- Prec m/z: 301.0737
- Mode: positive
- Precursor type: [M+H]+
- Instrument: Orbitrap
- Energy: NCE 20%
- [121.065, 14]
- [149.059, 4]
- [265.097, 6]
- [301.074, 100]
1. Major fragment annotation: 265.097 C16H13N2O2+, 149.059 C9H9O2+, 121.065 C8H9O+
2. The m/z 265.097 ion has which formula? C16H13N2O2+
3. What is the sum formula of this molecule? C16H13ClN2O2
4. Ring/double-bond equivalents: 11
5. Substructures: ketone, methoxy, benzene ring, imidazole, aryl chloride
6. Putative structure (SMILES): c1cc(OC)ccc1C(=O)Cn1c(Cl)nc2ccccc21
